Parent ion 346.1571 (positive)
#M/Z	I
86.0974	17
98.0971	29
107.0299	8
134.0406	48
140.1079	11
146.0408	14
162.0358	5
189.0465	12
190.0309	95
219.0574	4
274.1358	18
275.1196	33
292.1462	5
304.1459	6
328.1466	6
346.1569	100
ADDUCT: [M+H]+
NEUTRAL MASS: 345.1489
FORMULA: C18H20FN3O3
NEUTRAL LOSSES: H2O (water) to 328.1466
SMILES: O=C1CCN(C(=O)c2cc3cc(F)ccc3nc2O)CCCCCN1
INSTRUMENT: Bruker timsTOF Pro 2
COLLISION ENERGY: 20/40/60 eV combined
CCS: 176.5
